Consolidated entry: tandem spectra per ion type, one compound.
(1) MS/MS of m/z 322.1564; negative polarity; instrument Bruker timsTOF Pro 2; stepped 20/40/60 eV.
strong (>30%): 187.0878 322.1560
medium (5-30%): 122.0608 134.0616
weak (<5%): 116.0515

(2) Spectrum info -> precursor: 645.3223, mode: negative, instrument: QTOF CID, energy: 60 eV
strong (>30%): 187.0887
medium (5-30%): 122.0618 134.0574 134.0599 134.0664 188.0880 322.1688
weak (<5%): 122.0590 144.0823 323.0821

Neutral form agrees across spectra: 323.1637 from 322.1564 as [M-H]-; 323.1648 from 645.3223 as [2M-H]-.
FORMULA	C19H21N3O2
FRAGMENTS	from the [2M-H]- precursor, 187.0887 C11H11N2O-; 144.0823 C10H10N-; 134.0599 C8H8NO-; 122.0618 C7H8NO-
SMILES	CCn1cc(C(=O)NCc2c(C)cc(C)[nH]c2=O)c2ccccc21
